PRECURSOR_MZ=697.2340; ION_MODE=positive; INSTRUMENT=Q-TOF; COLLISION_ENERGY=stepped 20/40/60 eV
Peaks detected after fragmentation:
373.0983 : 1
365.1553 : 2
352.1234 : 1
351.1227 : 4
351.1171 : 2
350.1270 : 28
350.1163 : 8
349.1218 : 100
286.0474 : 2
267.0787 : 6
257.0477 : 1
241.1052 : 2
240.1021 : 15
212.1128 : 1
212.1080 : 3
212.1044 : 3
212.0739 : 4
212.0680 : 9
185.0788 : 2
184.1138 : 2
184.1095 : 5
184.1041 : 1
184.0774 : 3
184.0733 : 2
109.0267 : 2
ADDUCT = [2M+H]+
FORMULA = C17H20N2O4S
SMILES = Cc1ccoc1C(=O)N1CCCc2ccc(S(=O)(=O)N(C)C)cc21
NAME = N,N-dimethyl-1-(3-methylfuran-2-carbonyl)-1,2,3,4-tetrahydroquinoline-7-sulfonamide
